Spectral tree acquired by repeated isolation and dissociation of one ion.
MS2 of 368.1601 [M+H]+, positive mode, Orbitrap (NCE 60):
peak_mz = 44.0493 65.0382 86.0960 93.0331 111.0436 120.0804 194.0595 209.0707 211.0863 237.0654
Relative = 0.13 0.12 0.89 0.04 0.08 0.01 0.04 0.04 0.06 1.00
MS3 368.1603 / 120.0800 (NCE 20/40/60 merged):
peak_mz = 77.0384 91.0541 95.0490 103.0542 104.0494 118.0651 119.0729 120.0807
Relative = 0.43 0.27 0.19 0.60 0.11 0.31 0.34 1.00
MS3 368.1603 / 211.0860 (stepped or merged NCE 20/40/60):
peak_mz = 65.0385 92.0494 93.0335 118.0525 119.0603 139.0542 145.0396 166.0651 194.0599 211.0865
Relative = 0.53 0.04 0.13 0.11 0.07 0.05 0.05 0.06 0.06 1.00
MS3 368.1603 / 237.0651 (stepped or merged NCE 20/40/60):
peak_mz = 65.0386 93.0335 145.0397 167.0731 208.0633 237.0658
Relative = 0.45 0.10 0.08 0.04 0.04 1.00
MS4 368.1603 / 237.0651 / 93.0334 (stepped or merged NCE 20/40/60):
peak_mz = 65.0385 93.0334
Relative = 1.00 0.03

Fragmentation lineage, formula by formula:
C20H22N3O4+, minus C7H11NO3 gives C13H11N2O+
C20H22N3O4+, minus C6H13NO2 gives C14H9N2O2+, minus C8H4N2O gives C6H5O+
Question: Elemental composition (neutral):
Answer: C20H21N3O4
Question: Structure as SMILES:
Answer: CC(C)CC(NC(=O)Nc1cccc(-c2nc3ccccc3o2)c1)C(=O)O
